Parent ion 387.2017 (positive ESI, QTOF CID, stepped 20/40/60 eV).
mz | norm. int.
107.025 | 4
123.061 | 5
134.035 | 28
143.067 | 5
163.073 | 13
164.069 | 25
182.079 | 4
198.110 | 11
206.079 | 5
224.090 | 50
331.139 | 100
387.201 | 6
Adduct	[M+H]+
Neutral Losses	C4H8 (butene) to 331.139
Formula	C18H25F3N4O2
Smiles	CC(C)(C)n1cc(C#N)cc1NC(=O)N1CCC(C(C)(O)C(F)(F)F)CC1
